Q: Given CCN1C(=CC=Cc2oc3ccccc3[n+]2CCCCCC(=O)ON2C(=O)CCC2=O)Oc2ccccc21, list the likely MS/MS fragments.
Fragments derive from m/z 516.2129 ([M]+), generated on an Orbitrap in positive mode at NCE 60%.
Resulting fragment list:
69.0698	18	C5H9+
157.0523	10	C10H7NO+
158.0600	12	C10H8NO+
159.0679	13	C10H9NO+
170.0601	100	C11H8NO+
171.0679	13	C11H9NO+
172.0757	53	C11H10NO+
186.0914	9	C12H12NO+
196.0758	14	C13H10NO+
197.0835	33	C13H11NO+
275.0819	11	C17H11N2O2+
276.0896	13	C17H12N2O2+
304.1208	16	C19H16N2O2+
305.1286	16	C19H17N2O2+
317.1284	12	C20H17N2O2+
331.1439	10	C21H19N2O2+
